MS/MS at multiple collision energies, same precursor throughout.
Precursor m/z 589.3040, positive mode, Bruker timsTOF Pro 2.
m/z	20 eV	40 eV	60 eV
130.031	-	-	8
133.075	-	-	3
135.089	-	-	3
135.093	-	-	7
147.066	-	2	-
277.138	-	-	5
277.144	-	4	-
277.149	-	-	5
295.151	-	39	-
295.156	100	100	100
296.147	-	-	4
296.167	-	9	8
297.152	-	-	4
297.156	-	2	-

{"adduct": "[2M+H]+", "fragments": "295.156 C17H19N4O+", "formula": "C17H18N4O", "smiles": "CN(CC1CCn2ccnc2C1)C(=O)c1cccc(C#N)c1"}
